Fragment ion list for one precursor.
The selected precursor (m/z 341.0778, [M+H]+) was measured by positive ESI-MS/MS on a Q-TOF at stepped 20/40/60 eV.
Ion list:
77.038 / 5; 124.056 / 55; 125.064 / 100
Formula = C15H14F2N2O3S
Smiles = CC(=O)Nc1cc(S(=O)(=O)N(C)c2ccccc2F)ccc1F
